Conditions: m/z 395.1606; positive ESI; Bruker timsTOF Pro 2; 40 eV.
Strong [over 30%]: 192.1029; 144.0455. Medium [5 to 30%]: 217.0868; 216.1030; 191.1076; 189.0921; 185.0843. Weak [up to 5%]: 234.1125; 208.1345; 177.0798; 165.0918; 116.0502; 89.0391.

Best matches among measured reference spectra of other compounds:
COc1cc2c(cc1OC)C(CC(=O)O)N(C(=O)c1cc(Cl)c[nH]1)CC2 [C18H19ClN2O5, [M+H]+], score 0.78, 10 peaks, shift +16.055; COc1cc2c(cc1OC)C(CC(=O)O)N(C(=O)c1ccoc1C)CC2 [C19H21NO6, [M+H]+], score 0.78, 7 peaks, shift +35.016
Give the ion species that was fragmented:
[M+H]+
Formula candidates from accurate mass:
C22H22N2O5 (+1.1 ppm), C16H28Cl2N4O3 (-1.3 ppm), C19H26ClF3O3 (+2.7 ppm), C16H27ClN2O7 (+6.7 ppm); 137 CHNOPSFCl formulas within 10 ppm
Suggest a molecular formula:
C22H22N2O5
Assigned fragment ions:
216.1030 C13H14NO2+, 192.1029 C11H14NO2+, 144.0455 C9H6NO+
Name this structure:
2-[2-(1H-indole-2-carbonyl)-6,7-dimethoxy-1,2,3,4-tetrahydroisoquinolin-1-yl]acetic acid
Structural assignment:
COc1cc2c(cc1OC)C(CC(=O)O)N(C(=O)c1cc3ccccc3[nH]1)CC2
